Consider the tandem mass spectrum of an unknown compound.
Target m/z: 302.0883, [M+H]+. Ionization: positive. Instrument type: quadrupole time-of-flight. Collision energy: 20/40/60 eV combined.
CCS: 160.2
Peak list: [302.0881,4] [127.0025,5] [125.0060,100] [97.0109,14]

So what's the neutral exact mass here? 301.0806. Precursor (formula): C13H20NO3S2+. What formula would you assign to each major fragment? 125.0060 C6H5OS+; 97.0109 C5H5S+. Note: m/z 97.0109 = C5H5S+. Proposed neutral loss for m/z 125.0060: C7H15NO2S. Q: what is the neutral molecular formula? C13H19NO3S2. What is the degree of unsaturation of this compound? 5. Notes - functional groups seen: amide, thiophene. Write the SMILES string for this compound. Cc1cscc1C(=O)N(C)C1CCCC1S(C)(=O)=O.
